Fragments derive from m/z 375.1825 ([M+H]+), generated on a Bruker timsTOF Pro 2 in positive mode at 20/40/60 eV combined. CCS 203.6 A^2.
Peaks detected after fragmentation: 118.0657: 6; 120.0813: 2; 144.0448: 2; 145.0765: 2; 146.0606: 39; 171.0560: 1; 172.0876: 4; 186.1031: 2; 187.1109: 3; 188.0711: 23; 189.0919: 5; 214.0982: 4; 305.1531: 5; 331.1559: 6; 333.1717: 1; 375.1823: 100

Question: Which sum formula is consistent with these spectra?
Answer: C22H22N4O2
Question: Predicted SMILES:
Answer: CC(=O)N1CCc2cc(C(=O)Nc3ccc4nc(N(C)C)ccc4c3)ccc21
